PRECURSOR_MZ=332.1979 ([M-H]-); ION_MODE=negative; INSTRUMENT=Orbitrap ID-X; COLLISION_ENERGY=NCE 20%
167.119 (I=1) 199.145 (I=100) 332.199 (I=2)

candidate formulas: C18H27N3O3 (-0.2 ppm), C16H29F2N3S (+0.5 ppm), C15H28FN3O4 (-3.6 ppm), C13H27F4N3O2 (+3.7 ppm), C11H24FN9O2 (+4.4 ppm); 8 CHNOPSFCl formulas within 5 ppm
formula: C18H27N3O3
fragments: 199.145 C10H19N2O2-
rdbe: 7
smiles: COCC(C)NC(=O)C1CCCN(C(=O)Nc2cccc(C)c2)C1
